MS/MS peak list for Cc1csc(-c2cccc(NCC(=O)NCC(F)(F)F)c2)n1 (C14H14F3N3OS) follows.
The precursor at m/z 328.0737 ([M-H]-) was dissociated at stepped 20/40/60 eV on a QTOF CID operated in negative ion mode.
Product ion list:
86.005:67[C3HFNO-] 106.011:50[C3H2F2NO-] 113.015:33[C4H2FN2O-] 141.046:33[C9H5N2-] 174.038:42[C10H8NS-] 189.049:37[C10H9N2S-] 201.049:53[C11H9N2S-] 213.049:39[C12H9N2S-] 229.045:48[C12H9N2OS-] 240.060:32[C13H10N3S-] 241.044:27[C13H9N2OS-] 260.066:55[C13H11FN3S-] 268.057:82[C14H10N3OS-] 288.062:235[C14H11FN3OS-] 308.068:999[C14H12F2N3OS-] 328.074:113[C14H13F3N3OS-]
CCS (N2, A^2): 180.2
